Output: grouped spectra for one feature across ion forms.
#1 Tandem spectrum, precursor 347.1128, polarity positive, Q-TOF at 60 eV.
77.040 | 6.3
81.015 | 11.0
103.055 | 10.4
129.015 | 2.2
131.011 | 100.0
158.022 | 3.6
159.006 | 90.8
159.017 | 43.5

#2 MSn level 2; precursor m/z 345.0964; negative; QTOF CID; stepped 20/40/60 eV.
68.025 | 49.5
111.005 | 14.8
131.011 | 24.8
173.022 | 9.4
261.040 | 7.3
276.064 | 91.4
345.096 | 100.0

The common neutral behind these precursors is 346.1055 from 347.1128 as [M+H]+; 346.1037 from 345.0964 as [M-H]-.
Formula	C17H13F3N4O
Fragments	from the [M-H]- precursor, 276.064 C15H9F3NO-, 173.022 C8H4F3O-, 131.011 C6H2F3-, 111.005 C6HF2-, 68.025 C2H2N3-
Smiles	O=C(NC(Cn1cncn1)c1ccccc1)c1cc(F)c(F)c(F)c1
